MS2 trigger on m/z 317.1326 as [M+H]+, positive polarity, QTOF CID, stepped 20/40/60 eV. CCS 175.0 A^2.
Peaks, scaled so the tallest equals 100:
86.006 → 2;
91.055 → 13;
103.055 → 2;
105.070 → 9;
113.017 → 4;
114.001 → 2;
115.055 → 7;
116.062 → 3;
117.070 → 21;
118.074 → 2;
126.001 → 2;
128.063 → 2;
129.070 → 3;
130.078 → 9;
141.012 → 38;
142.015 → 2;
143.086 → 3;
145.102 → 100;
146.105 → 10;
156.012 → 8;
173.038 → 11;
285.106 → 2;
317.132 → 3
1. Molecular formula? C17H20N2O2S
2. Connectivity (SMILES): COCc1ncsc1C(=O)NC1CC(C)(C)c2ccccc21
